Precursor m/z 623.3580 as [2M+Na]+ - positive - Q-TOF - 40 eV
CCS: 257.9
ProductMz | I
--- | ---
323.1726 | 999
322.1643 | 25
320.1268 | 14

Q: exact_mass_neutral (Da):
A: 300.1838
Q: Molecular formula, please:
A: C18H24N2O2
Q: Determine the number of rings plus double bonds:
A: 8
